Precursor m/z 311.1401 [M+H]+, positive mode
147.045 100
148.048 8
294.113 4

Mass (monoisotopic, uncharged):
310.1317
Molecular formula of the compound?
C18H18N2O3
Product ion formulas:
294.113 C18H16NO3+, 147.045 C9H7O2+
List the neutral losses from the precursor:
H3N (ammonia) to 294.113
Total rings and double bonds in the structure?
11
Library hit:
3-[1-(2,3-dihydro-1-benzofuran-5-yl)-N-phenylformamido]propanamide
Structure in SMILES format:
NC(=O)CCN(C(=O)c1ccc2c(c1)CCO2)c1ccccc1
Which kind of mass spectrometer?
Bruker timsTOF Pro 2
Energy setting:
20 eV
CCS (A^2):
171.8
